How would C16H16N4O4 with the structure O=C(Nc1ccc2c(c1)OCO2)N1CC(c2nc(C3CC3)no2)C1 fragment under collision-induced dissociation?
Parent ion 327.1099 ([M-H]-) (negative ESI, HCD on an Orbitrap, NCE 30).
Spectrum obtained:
S 30-100% | 41.9980 136.0393 191.0451
